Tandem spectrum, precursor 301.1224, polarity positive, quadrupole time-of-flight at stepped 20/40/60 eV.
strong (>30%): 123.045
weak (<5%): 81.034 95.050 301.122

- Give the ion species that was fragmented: [M+H]+
- Neutral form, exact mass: 300.1144
- Give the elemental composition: C13H20N2O4S
- Translate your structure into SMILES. Cc1cc(C(=O)NC2CCN(S(C)(=O)=O)CC2)c(C)o1
